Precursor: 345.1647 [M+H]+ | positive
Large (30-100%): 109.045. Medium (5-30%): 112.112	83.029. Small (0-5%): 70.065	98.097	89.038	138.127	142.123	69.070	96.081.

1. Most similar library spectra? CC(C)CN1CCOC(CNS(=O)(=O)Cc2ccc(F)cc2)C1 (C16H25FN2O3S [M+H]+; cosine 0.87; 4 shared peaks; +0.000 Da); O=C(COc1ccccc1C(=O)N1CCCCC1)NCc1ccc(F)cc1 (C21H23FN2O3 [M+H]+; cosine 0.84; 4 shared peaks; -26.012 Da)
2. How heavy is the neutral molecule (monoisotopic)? 344.1570
3. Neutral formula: C16H25FN2O3S
4. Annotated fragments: 112.112 C7H14N+, 109.045 C7H6F+, 70.065 C4H8N+
5. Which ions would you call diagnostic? 109.045 = fluorobenzyl
6. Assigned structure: CC1CCN(CC(O)CNS(=O)(=O)Cc2ccccc2F)CC1
7. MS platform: Bruker timsTOF Pro 2
8. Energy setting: 60 eV
9. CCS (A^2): 175.6
